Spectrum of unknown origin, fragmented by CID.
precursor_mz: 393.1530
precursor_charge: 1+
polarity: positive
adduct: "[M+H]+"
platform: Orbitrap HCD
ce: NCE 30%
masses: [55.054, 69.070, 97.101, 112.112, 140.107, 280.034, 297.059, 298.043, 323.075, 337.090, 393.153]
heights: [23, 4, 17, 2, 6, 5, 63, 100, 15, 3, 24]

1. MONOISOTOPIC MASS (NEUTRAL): 392.1460
2. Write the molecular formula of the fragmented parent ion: C19H20F3N4O2+
3. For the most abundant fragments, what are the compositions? 298.043 C15H6F2N3O2+, 297.059 C12H8F3N4O2+, 55.054 C4H7+
4. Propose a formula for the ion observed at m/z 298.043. C15H6F2N3O2+
5. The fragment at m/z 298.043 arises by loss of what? C4H14FN
6. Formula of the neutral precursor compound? C19H19F3N4O2
7. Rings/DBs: 11
8. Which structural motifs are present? amide, piperidine, furan, pyrazole, pyrimidine, trifluoromethyl
9. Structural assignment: CC1CCCC(C)N1C(=O)c1cc2nc(-c3ccco3)cc(C(F)(F)F)n2n1
